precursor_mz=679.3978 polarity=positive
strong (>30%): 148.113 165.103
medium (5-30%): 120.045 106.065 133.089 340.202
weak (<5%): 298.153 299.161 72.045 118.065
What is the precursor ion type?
[2M+H]+
Neutral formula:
C20H25N3O2
Which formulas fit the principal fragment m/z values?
340.202 C20H26N3O2+; 165.103 C9H13N2O+; 148.113 C10H14N+; 133.089 C9H11N+; 120.045 C7H6NO+; 106.065 C7H8N+
2D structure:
CC(C)c1ccccc1NCC(=O)Nc1ccc(C(=O)N(C)C)cc1
What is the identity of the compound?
N,N-dimethyl-4-(2-{[2-(propan-2-yl)phenyl]amino}acetamido)benzamide
Instrument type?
Bruker timsTOF Pro 2
Energy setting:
60 eV
Collision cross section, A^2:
266.9
